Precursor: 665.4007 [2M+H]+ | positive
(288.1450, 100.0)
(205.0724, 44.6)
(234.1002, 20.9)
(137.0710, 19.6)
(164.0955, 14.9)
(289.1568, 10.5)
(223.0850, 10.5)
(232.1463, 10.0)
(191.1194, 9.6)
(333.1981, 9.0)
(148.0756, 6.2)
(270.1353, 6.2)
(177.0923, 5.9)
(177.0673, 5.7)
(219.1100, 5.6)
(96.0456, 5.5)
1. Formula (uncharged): C16H24N6O2
2. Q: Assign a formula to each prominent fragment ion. 288.1450 C14H18N5O2+; 270.1353 C14H16N5O+; 234.1002 C10H12N5O2+; 205.0724 C9H9N4O2+; 137.0710 C7H9N2O+
3. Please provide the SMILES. Cc1cc(Cn2nnc(C(=O)NCC(C3CC3)N(C)C)c2C)on1
4. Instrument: Bruker timsTOF Pro 2
5. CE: 60 eV
6. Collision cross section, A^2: 250.9
